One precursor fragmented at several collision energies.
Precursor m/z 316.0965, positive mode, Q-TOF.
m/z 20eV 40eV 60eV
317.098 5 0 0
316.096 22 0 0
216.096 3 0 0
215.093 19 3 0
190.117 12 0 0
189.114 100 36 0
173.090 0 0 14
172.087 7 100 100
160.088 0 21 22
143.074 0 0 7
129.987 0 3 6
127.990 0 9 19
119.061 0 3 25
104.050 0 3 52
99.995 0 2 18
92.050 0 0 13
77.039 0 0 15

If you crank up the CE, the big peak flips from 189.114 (C10H13N4+) to 172.087 (C10H10N3+).
Q: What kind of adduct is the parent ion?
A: [M+H]+
Q: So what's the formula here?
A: C15H14ClN5O
Q: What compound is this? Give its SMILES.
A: O=C(NCCc1nc(-c2ccccc2)n[nH]1)c1cc(Cl)c[nH]1
